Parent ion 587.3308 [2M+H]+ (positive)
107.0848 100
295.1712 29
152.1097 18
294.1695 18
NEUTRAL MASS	293.1627
FORMULA	C16H23NO4
FRAGMENTS	294.1695 C16H24NO4+; 107.0848 C8H11+
SMILES	O=C(O)CC1(NC(=O)C2CC3C=CC2CC3)CCOCC1
INSTRUMENT	Bruker timsTOF Pro 2
COLLISION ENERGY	60 eV
CCS	229.6
